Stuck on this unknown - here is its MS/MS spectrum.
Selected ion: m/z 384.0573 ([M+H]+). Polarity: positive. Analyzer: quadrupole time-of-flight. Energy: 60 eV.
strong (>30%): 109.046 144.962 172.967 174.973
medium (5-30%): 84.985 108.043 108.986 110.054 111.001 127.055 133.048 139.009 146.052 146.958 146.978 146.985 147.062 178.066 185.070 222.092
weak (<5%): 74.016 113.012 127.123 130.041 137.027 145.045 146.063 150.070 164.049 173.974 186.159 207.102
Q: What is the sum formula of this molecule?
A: C18H16Cl2FNO3
Q: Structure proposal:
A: c1cc(Cl)c(Cl)cc1OCC(=O)N1CC(O)CC1c1cccc(F)c1
